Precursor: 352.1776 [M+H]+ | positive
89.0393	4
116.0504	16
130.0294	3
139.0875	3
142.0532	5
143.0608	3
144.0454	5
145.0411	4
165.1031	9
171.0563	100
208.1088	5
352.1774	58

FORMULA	C19H21N5O2
FRAGMENTS	208.1088 C10H14N3O2+; 171.0563 C10H7N2O+; 165.1031 C9H13N2O+; 145.0411 C8H5N2O+; 142.0532 C9H6N2+
GROUPS	amide, benzene ring, piperidine, pyrazole
SMILES	Cc1nnc(C2CCCN(C(=O)c3ccnn3-c3ccccc3)C2C)o1
INSTRUMENT	Bruker timsTOF Pro 2
COLLISION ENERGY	stepped 20/40/60 eV
CCS	179.5
